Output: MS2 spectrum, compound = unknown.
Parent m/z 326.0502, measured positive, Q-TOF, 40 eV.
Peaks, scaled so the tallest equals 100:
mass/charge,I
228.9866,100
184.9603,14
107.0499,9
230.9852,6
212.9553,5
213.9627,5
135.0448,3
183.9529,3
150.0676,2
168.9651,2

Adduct [M+H]+ -> M = 326.0502 - 1.0073 = 325.0429 Da
Elemental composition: C13H16BrN3O2, +1.0 ppm, RDBE 7.
Explaining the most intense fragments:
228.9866 C9H10BrO2+, loss of C4H7N3
212.9553 C8H6BrO2+, loss of C5H11N3
184.9603 C7H6BrO+, loss of C6H11N3O
107.0499 C7H7O+, loss of C6H10BrN3O; hydroxybenzyl
The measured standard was [(2-bromo-4,5-dimethoxyphenyl)methyl][(1H-pyrazol-3-yl)methyl]amine (C13H16BrN3O2), SMILES COc1cc(Br)c(CNCc2cc[nH]n2)cc1OC.
